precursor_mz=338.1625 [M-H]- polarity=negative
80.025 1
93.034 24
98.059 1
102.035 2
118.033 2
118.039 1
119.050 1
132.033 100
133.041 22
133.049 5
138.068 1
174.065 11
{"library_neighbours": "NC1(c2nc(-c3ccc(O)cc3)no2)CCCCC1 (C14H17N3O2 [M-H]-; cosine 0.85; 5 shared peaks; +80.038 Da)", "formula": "C18H21N5O2", "smiles": "c12ccccc1nc(N1CC(NC(=O)CCc3cn[nH]c3)CC1C)o2", "instrument": "Bruker timsTOF Pro 2", "collision_energy": "60 eV", "ccs": "188.5"}
